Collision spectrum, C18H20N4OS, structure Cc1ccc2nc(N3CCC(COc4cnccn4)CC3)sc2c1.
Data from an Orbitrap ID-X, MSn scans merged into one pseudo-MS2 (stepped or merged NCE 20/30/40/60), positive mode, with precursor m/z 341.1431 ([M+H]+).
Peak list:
**HIGH** 245.1107
**MID** 79.0541 150.0371 165.0481 177.0481 191.0637 200.0528 215.0639 216.0716 341.1423
**LOW** 68.0494 81.0697 141.0697 149.0293 189.0480 217.0795
